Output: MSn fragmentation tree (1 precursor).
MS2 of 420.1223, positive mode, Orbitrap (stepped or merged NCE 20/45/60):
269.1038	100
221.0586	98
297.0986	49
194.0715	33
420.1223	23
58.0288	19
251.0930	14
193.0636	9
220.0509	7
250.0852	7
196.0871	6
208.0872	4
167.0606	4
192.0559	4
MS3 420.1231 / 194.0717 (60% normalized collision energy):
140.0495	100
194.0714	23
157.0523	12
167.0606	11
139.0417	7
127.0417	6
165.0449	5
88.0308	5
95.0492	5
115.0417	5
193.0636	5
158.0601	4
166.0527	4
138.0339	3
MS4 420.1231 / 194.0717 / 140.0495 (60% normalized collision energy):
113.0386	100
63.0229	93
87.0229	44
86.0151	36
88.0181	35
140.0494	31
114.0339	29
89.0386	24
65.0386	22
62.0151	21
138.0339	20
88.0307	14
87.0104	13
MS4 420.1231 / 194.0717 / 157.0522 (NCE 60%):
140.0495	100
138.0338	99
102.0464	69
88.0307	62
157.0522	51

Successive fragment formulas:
C22H19ClN5O2+, minus C10H11ClN2O2 gives C12H8N3+, minus C2H2N2 gives C10H6N+
Q: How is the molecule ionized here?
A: [M+H]+
Q: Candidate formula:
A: C22H18ClN5O2
Q: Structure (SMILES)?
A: c1nc2cnc(C(=O)N(C)c3ccc(Cl)cc3)cn2c1-c1ccc(C(=O)NC)cc1
